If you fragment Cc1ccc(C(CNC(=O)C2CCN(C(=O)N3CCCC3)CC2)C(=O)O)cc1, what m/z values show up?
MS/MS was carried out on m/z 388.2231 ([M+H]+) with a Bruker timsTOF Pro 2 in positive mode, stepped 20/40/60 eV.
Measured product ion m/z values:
84.081 21 C5H10N+, 93.071 12 C7H9+, 98.061 26 C5H8NO+, 112.076 52 C6H10NO+, 117.070 46 C9H9+, 121.065 21 C8H9O+, 134.097 25 C9H12N+, 145.065 35 C10H9O+, 163.076 47 C10H11O2+, 209.129 11 C11H17N2O2+, 271.145 12 C16H19N2O2+, 273.160 53 C16H21N2O2+, 289.156 12 C16H21N2O3+, 317.150 12 C17H21N2O4+, 370.213 8 C21H28N3O3+, 388.224 100 C21H30N3O4+
